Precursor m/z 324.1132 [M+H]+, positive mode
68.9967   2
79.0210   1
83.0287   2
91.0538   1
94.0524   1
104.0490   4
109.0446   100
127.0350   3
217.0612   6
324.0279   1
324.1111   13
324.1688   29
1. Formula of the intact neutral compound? C18H14FN3O2
2. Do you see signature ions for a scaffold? 109.0446 = fluorobenzyl
3. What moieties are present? amide, benzene ring, pyrimidine, aryl fluoride
4. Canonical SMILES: n1cc(C(=O)NCc2ccc(F)cc2)c(=O)[nH]c1-c1ccccc1
5. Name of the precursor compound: N-[(4-fluorophenyl)methyl]-6-oxo-2-phenyl-1,6-dihydropyrimidine-5-carboxamide
6. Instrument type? Orbitrap ID-X
7. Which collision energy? NCE 20/30/60 merged
